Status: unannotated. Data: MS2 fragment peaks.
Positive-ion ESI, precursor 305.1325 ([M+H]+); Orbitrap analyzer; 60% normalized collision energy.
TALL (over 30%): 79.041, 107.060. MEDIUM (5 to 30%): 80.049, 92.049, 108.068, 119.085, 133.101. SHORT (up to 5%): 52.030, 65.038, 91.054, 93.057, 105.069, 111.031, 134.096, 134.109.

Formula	C16H20N2O2S
Name	(3-pyridylmethyl)[(2,3,4,5-tetramethylphenyl)sulfonyl]amine
Smiles	Cc1cc(S(=O)(=O)NCc2cccnc2)c(C)c(C)c1C
